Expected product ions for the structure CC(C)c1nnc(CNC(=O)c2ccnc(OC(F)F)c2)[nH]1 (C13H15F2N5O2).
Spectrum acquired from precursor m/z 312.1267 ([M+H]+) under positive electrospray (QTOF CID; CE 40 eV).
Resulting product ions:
major at m/z 124.088 144.026 172.022.
moderate at m/z 70.066 96.025 101.020 116.032 121.041 124.020 161.072 167.094 244.120.
minor at m/z 89.021 97.010 117.015 122.025 122.073 142.098 189.048.
